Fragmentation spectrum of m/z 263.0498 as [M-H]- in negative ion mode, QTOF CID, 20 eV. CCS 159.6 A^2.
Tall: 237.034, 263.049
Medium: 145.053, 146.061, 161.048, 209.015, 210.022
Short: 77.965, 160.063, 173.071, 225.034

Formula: C12H12N2O3S
Smiles: C#CCNS(=O)(=O)c1ccc2c(c1)CCC(=O)N2
